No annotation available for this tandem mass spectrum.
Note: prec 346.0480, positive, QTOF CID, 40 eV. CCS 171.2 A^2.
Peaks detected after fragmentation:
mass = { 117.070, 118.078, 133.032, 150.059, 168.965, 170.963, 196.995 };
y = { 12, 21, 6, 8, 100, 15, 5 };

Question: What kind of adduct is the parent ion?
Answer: [M+H]+
Question: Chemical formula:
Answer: C14H20BrNO2S
Question: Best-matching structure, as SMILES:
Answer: CC(Cc1ccc(Br)cc1)NCC1CCCS1(=O)=O
